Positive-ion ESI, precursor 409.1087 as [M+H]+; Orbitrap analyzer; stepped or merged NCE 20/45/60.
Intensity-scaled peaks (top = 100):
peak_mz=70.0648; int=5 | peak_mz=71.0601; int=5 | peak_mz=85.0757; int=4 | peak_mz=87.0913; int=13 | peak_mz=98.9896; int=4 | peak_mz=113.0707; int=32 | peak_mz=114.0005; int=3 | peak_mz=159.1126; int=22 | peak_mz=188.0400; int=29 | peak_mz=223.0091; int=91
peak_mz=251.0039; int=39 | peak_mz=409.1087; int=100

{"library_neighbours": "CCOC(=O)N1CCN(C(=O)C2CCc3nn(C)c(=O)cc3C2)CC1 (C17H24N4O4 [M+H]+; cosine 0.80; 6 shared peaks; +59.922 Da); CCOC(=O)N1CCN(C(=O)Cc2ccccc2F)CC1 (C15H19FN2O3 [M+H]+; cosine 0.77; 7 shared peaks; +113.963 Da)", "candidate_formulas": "C18H21ClN4O3S (-2.1 ppm), C22H12F4N4 (+4.0 ppm), C26H16O5 (+4.0 ppm), C14H22FN4O5PS (-4.5 ppm); 115 CHNOPSFCl formulas within 5 ppm", "formula": "C18H21ClN4O3S", "groups": "amide; aniline nitrogen; carbamate; benzene ring; piperazine; thiazole; aryl chloride", "smiles": "CCOC(=O)N1CCN(C(=O)Cc2csc(Nc3cccc(Cl)c3)n2)CC1"}
